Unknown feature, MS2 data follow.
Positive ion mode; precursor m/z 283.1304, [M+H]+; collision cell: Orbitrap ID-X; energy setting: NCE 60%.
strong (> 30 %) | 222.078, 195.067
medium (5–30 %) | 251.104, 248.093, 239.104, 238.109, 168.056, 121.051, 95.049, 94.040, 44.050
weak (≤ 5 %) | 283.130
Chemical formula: C14H14N6O
What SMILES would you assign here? OCCNc1nc(Nc2ccccc2)nc2nccnc12
